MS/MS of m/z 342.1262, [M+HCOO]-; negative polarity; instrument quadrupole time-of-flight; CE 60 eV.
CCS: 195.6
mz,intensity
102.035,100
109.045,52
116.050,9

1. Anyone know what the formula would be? C17H16FN3O
2. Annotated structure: N#Cc1ccc(CNC(=O)NCCc2cccc(F)c2)cc1
